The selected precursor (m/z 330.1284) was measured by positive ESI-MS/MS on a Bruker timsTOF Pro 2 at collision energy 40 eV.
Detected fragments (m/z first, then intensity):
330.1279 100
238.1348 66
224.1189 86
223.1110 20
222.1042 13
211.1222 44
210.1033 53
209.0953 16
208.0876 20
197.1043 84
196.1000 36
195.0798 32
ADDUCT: [M+H]+
FORMULA: C17H19N3O2S
SMILES: Cc1cc(C)c2ncc(C#N)c(N3CCS(=O)(=O)C(C)C3)c2c1
